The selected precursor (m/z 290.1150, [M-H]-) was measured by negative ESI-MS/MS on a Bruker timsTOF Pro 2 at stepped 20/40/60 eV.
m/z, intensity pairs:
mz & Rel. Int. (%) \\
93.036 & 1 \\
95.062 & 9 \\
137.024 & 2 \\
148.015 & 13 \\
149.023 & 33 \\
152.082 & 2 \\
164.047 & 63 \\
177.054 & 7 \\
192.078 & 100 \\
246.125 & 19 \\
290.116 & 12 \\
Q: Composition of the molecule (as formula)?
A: C14H17N3O4
Q: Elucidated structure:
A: CCn1cc(C(=O)N(C)Cc2cc(C(=O)O)c(C)o2)cn1
